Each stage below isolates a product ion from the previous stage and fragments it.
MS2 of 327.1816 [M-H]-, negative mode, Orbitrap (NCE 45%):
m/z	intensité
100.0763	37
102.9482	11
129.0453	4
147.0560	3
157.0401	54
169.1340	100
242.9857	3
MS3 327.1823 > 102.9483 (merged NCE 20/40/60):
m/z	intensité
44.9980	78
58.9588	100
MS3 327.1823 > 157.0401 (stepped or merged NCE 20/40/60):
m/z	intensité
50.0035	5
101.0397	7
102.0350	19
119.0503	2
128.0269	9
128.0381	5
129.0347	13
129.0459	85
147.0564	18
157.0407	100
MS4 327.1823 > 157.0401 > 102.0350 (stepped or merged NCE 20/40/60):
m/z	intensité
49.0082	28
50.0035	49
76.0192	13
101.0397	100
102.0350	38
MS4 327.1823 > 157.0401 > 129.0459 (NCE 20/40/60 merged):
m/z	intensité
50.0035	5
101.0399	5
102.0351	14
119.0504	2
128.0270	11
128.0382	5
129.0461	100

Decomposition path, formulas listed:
C18H23N4O2- -(C9H18N2O)-> C9H5N2O- -(C2HNO)-> C7H4N-
C18H23N4O2- -(C9H18N2O)-> C9H5N2O- -(CO)-> C8H5N2-
Best-fit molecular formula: C18H24N4O2. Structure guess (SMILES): C(=O)(Cc1ccc2cn[nH]c2c1)N1CCCC(C(=O)NCCC)C1.
